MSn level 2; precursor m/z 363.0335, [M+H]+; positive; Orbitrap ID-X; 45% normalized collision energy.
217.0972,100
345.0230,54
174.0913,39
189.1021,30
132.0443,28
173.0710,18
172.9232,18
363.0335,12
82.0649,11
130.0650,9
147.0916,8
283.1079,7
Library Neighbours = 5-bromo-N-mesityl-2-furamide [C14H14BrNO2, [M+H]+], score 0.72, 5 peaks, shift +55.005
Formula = C16H15BrN2O3
Fragments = 345.0230 C16H14BrN2O2+; 217.0972 C12H13N2O2+; 174.0913 C11H12NO+
Rdbe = 10
Smiles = O=C(Nc1cccc(N2CCCCC2=O)c1)c1ccc(Br)o1
